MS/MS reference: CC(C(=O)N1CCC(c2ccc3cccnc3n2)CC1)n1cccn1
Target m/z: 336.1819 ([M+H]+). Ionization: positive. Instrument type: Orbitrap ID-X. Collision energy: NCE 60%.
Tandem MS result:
big peaks [>30%]: 95.060; 169.076; 197.107; 214.134. mid-size peaks [5-30%]: 55.018; 68.049; 131.060; 132.068; 168.068; 171.092; 183.092; 195.092; 212.118; 268.145. small peaks [<5%]: 69.045; 82.065; 133.076; 157.076; 182.084; 240.150.
